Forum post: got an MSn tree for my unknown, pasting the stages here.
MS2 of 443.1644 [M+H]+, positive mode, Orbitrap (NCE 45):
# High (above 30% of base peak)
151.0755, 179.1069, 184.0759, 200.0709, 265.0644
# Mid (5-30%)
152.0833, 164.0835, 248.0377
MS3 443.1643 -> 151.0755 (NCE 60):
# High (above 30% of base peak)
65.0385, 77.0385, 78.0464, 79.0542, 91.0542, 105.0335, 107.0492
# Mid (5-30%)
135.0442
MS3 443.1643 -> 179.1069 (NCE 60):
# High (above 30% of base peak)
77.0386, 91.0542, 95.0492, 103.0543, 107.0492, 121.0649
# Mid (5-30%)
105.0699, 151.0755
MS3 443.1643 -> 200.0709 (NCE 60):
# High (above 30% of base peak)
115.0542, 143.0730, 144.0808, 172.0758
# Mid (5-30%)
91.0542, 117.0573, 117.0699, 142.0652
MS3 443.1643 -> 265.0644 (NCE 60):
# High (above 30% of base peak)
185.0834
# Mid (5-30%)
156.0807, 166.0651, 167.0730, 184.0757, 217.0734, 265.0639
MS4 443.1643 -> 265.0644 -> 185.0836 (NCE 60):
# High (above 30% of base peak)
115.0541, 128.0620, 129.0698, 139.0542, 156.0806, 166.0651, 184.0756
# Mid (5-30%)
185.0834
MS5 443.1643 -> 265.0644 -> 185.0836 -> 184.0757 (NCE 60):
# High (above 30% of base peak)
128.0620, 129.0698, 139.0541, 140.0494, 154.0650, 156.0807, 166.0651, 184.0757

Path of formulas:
C23H27N2O5S+ -(C14H16N2O3S)-> C9H11O2+
C23H27N2O5S+ -(C12H12N2O3S)-> C11H15O2+
C23H27N2O5S+ -(C11H14O2)-> C12H13N2O3S+ -(H2NO2S)-> C12H11NO+ -(H)-> C12H10NO+
Which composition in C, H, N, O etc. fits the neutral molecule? C23H26N2O5S. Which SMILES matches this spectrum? O(C)c1ccc(CC(C)NS(=O)(=O)c2cc3c4c(c2)c(C)cc(=O)n4CC3)cc1OC.
